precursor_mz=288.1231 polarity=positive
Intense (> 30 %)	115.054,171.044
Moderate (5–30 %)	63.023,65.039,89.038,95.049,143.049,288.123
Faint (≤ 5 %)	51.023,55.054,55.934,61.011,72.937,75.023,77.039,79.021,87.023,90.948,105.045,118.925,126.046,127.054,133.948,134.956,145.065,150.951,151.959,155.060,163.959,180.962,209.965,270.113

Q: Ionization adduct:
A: [M+H]+
Q: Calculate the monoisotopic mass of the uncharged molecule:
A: 287.1158
Q: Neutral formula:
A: C16H17NO4
Q: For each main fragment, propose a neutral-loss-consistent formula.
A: 270.113 C16H16NO3+, 171.044 C11H7O2+, 143.049 C10H7O+, 115.054 C9H7+, 65.039 C5H5+, 63.023 C5H3+
Q: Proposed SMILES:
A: O=C(O)CCCCNC(=O)c1occc1-c1ccccc1
Q: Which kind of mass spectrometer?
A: Orbitrap ID-X, MSn scans merged into one pseudo-MS2
Q: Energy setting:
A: stepped or merged NCE 15/20/40/60
